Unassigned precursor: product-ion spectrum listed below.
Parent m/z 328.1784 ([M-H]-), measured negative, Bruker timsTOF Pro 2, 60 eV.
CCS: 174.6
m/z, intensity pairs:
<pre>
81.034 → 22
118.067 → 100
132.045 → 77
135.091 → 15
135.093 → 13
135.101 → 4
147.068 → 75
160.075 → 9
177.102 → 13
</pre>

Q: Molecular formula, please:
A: C17H23N5O2
Q: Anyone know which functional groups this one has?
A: amide; urea; benzene ring; pyrazole
Q: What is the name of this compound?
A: N-{4-[2-({[1-(propan-2-yl)-1H-pyrazol-4-yl]carbamoyl}amino)ethyl]phenyl}acetamide
Q: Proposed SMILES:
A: CC(=O)Nc1ccc(CCNC(=O)Nc2cnn(C(C)C)c2)cc1
